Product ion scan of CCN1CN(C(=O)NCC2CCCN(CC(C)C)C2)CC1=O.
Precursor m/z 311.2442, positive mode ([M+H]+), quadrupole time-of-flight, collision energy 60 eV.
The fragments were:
over 30%	96.081 [C6H10N+]	98.097 [C6H12N+]	141.103 [C7H13N2O+]	197.165 [C11H21N2O+]
5 to 30%	79.055 [C6H7+]	81.058 [C5H7N+]	81.070 [C6H9+]	100.113 [C6H14N+]	152.143 [C10H18N+]
up to 5%	77.039 [C6H5+]	84.081 [C5H10N+]	153.103 [C8H13N2O+]	154.159 [C10H20N+]
